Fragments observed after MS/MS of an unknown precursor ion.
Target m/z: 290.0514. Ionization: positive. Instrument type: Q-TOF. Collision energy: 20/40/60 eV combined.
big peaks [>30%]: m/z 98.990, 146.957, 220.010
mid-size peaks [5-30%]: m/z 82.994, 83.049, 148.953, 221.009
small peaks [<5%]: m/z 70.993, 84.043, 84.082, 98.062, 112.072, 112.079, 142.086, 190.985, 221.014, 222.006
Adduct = [M+H]+
Neutral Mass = 289.0442
Precursor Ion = C11H16NO4S2+
Fragments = 220.010 C7H10NO3S2+; 146.957 C4H3O2S2+; 142.086 C7H12NO2+; 83.049 C5H7O+; 82.994 C4H3S+
Formula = C11H15NO4S2
Rdbe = 5
Groups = sulfonamide, morpholine, thiophene
Smiles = O=S(=O)(c1cccs1)N1CCOC2(CCOC2)C1
Name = 9-(thiophene-2-sulfonyl)-2,6-dioxa-9-azaspiro[4.5]decane
